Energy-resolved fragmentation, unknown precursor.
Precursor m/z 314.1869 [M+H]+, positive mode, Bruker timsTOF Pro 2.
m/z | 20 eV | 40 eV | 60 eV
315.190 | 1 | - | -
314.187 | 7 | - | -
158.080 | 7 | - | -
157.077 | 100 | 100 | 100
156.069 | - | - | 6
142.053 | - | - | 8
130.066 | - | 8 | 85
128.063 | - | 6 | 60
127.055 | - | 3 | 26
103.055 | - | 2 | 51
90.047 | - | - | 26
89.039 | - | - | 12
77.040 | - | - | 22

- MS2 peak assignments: 157.077 C10H9N2+; 130.066 C9H8N+; 128.063 C10H8+; 127.055 C10H7+; 103.055 C8H7+; 90.047 C7H6+; 89.039 C7H5+; 77.040 C6H5+
- What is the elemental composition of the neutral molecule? C18H23N3O2
- What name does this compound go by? 4-{[4-(1H-pyrazol-1-yl)phenyl]methyl}-1,8-dioxa-4-azaspiro[5.5]undecane
- Propose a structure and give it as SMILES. c1cnn(-c2ccc(CN3CCOC4(CCCOC4)C3)cc2)c1
